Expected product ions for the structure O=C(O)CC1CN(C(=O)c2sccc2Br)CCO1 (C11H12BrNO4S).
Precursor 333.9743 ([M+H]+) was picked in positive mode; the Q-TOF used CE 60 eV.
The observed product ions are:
strong (>30%): 188.9006 [C5H2BrOS+]
medium (5-30%): 81.9880 [C4H2S+] 109.9831 [C5H2OS+] 116.9353 160.9068 [C4H2BrS+]
Collision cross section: 157.4
